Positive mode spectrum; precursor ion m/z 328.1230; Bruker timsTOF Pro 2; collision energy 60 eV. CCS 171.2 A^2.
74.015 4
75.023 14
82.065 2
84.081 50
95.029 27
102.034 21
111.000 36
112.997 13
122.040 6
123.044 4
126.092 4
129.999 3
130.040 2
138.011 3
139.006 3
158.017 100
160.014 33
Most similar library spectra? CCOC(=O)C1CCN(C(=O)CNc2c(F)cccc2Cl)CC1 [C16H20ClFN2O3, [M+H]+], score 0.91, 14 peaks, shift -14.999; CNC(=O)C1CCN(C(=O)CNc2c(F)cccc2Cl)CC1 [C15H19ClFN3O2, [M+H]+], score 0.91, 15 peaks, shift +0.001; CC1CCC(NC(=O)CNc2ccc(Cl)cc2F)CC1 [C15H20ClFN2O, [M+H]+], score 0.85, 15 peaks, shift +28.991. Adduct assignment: [M+H]+. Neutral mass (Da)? 327.1150. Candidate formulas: C12H22FNO6S (+1.6 ppm), C15H19ClFN3O2 (+2.3 ppm), C13H23F2NO2S2 (+5.8 ppm), C12H23ClFN3O2S (-8.0 ppm), C12H19F2NO7 (+8.5 ppm); 48 CHNOPSFCl formulas within 10 ppm. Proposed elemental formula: C15H19ClFN3O2. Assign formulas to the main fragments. 158.017 C7H6ClFN+; 111.000 C6H4Cl+; 102.034 C7H4N+; 95.029 C6H4F+; 84.081 C5H10N+. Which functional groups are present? amide; aniline nitrogen; benzene ring; piperidine; aryl fluoride; aryl chloride. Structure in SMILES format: CC(=O)NC1CCCN(C(=O)CNc2c(F)cccc2Cl)C1.
